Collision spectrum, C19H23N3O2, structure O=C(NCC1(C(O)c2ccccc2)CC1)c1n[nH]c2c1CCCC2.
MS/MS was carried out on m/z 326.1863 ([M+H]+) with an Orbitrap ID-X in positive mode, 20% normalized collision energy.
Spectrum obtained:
[143.0854,23] [C11H11+]
[149.0712,4] [C8H9N2O+]
[160.1120,12] [C11H14N+]
[166.0975,12] [C8H12N3O+]
[167.0814,100]
[178.0974,13] [C9H12N3O+]
[204.1131,16] [C11H14N3O+]
[308.1756,27] [C19H22N3O+]
